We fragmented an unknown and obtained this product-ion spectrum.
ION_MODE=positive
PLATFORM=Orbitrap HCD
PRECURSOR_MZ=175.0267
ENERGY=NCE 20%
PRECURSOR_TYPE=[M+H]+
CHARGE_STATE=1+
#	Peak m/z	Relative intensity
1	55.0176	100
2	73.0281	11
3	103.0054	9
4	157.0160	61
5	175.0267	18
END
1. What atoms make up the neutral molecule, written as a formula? C6H7ClN2O2
2. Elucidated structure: O=C(O)CCn1cc(Cl)cn1
